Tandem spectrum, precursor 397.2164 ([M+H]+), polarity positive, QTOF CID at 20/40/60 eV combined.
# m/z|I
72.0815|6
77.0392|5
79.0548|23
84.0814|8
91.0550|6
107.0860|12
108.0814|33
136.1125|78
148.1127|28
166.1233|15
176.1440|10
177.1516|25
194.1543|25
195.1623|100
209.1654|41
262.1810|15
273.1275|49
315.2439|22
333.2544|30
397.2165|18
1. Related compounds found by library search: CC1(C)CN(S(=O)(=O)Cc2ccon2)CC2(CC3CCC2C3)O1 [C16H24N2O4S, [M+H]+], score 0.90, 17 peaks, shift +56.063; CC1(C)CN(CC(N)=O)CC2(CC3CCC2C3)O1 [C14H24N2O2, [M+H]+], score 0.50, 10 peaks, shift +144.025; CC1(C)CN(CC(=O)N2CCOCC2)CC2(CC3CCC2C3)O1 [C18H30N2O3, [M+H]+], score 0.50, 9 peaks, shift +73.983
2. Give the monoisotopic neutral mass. 396.2083
3. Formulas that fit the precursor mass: C20H29F5O2 (+0.9 ppm), C22H34Cl2N2 (-2.0 ppm), C18H37O5PS (-2.0 ppm), C20H32N2O4S (+2.1 ppm), C25H29FO3 (-2.4 ppm); 71 CHNOPSFCl formulas within 10 ppm
4. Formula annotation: C20H32N2O4S
5. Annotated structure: CC1(C)CN(S(=O)(=O)Cc2cc(C(C)(C)C)on2)CC2(CC3CCC2C3)O1
